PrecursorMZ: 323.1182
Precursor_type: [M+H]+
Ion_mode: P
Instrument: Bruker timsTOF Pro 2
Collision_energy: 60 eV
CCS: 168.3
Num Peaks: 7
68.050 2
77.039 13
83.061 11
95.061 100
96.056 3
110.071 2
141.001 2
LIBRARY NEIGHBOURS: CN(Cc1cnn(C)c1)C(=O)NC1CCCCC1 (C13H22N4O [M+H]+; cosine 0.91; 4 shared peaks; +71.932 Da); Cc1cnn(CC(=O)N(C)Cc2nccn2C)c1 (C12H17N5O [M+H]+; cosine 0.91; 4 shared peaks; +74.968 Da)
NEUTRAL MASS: 322.1100
FORMULA: C14H18N4O3S
DIAGNOSTIC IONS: 77.039 = phenyl
SMILES: Cn1cc(CNC(=O)CCNS(=O)(=O)c2ccccc2)cn1
